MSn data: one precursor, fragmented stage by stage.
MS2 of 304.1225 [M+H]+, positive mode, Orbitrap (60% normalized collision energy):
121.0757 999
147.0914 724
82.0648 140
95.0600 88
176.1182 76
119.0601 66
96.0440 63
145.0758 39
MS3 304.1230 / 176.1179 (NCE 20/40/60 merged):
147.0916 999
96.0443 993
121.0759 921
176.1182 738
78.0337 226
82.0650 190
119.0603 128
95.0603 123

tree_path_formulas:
C14H18N5OS+, minus C4H4N2OS gives C10H14N3+
1. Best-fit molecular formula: C14H17N5OS
2. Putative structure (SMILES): O=C(CN1CCN(c2ccccn2)CC1)Nc1nccs1
3. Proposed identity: 1-Pyrazineacetamide, hexahydro-4-(2-pyridinyl)-N-(2-thiazolyl)-
